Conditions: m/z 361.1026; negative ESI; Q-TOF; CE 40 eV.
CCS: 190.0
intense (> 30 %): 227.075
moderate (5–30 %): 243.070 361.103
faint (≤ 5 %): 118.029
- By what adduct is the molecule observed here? [M-H]-
- Formula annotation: C18H19FN2O3S
- Top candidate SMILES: Cc1cc(C(=O)Nc2ccc(S(=O)(=O)N3CCCC3)cc2)ccc1F
